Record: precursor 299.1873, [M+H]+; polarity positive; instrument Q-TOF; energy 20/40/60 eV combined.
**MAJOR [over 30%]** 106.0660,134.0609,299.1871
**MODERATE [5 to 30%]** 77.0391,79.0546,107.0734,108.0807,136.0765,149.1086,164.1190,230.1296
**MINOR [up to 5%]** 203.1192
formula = C17H22N4O
smiles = Cc1ccc(C(=O)N2CCCC2c2c(C)n[nH]c2C)c(C)n1
name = 3-[2-(3,5-dimethyl-1H-pyrazol-4-yl)pyrrolidine-1-carbonyl]-2,6-dimethylpyridine
